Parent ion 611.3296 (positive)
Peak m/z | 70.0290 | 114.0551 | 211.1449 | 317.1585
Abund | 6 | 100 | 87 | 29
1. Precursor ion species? [2M+Na]+
2. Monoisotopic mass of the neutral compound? 294.1692
3. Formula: C14H22N4O3
4. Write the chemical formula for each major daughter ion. 317.1585 C14H22N4NaO3+, 211.1449 C11H19N2O2+, 114.0551 C5H8NO2+, 70.0290 C3H4NO+
5. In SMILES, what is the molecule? Cc1nc(C2CCCCCN2C(=O)N2CCOCC2)no1
6. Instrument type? Bruker timsTOF Pro 2
7. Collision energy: 60 eV
8. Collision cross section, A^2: 244.4
